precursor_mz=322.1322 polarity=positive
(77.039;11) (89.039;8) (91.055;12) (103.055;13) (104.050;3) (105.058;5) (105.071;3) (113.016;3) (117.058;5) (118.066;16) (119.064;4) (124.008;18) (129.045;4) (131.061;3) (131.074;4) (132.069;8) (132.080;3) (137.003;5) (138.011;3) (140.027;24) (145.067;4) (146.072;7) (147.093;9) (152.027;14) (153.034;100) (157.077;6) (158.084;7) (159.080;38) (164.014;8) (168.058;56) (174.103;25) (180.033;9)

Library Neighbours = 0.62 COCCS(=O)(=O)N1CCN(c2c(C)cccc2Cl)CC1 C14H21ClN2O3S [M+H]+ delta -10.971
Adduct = [M+H]+
Formula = C16H20ClN3O2
Fragments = 174.103 C10H12N3+; 168.058 C9H11ClN+; 140.027 C7H7ClN+; 124.008 C7H5Cl+; 118.066 C8H8N+
Smiles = CCc1ccc(NCc2noc(C3CCOCC3)n2)cc1Cl
Name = 3-chloro-4-ethyl-N-{[5-(oxan-4-yl)-1,2,4-oxadiazol-3-yl]methyl}aniline
Instrument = Bruker timsTOF Pro 2
Collision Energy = 60 eV
Ccs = 184.3
